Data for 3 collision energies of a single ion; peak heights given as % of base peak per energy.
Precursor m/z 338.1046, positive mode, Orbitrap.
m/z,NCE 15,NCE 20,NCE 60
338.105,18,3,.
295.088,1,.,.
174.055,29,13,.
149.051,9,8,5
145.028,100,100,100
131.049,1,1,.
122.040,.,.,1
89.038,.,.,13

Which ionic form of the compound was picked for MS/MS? [M+H]+
Interpreted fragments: 174.055 C10H8NO2+, 145.028 C9H5O2+, 89.038 C7H5+
Give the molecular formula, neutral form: C17H12FN5O2
Annotated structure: O=C(NCc1nnnn1-c1ccc(F)cc1)c1cc2ccccc2o1
